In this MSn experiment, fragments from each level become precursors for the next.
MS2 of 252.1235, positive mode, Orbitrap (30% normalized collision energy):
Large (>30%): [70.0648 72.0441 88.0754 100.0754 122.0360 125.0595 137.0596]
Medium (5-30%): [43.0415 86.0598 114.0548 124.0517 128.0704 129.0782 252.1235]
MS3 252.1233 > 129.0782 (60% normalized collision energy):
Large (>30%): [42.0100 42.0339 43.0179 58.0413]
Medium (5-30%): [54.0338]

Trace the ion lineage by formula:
C13H18NO4+ -(C7H7O2)-> C6H11NO2+
1. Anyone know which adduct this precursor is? [M+H]+
2. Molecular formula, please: C13H17NO4
3. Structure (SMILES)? COc1ccccc1OCC(=O)N1CC(C)(O)C1
